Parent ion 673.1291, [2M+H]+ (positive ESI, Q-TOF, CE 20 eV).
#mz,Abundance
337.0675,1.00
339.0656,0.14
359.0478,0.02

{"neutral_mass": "336.0602", "formula": "C15H16N2O3S2", "rdbe": "9"}
